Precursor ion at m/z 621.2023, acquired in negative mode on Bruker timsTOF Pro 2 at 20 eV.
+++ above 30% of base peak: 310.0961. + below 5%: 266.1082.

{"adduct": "[2M-H]-", "formula": "C14H18ClN3O3", "fragments": "310.0961 C14H17ClN3O3-"}
